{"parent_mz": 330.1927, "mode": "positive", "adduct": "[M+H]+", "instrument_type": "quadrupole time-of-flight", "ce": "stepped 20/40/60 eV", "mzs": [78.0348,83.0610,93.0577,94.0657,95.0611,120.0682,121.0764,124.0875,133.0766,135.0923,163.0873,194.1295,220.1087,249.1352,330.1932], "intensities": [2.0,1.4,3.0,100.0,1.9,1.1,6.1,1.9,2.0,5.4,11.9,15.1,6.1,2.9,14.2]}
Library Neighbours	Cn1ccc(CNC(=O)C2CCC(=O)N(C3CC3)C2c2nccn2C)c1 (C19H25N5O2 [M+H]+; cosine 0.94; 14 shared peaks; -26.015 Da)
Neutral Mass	329.1852
Formula	C17H23N5O2
Fragments	220.1087 C11H14N3O2+; 194.1295 C10H16N3O+; 163.0873 C9H11N2O+; 121.0764 C7H9N2+; 94.0657 C6H8N+
Groups	amide, lactam, imidazole
Smiles	CN1C(=O)CCC(C(=O)NCc2ccn(C)c2)C1c1nccn1C
